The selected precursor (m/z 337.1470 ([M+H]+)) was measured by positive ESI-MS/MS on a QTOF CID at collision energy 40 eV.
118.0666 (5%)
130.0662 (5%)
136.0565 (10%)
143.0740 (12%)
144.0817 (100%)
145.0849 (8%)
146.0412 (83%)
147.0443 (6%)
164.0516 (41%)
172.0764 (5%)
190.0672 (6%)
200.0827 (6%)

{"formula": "C19H17FN4O", "smiles": "Cc1c(CC(=O)N2CCc3ccc(F)cc32)nnn1-c1ccccc1"}
